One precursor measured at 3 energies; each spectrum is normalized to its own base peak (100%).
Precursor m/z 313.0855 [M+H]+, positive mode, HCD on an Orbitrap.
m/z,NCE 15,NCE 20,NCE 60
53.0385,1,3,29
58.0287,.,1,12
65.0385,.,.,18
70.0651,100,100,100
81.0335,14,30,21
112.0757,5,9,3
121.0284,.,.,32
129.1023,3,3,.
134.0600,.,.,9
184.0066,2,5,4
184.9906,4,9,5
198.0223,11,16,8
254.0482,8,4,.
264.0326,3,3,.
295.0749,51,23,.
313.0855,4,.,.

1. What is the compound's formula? C13H16N2O5S
2. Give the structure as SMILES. N(C)C(=O)C1CCCN1S(=O)(=O)c1ccccc1C(=O)O
